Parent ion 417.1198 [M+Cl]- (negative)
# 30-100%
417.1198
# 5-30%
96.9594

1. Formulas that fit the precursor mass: C19H21F3N2O3 (-0.1 ppm), C12H27ClF3N4O2P (-2.2 ppm), C22H23FN2OS (-2.9 ppm), C24H27ClS (-4.7 ppm); 55 CHNOPSFCl formulas within 5 ppm
2. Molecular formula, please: C19H21F3N2O3
3. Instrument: Orbitrap ID-X
4. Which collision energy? stepped or merged NCE 15/20/60
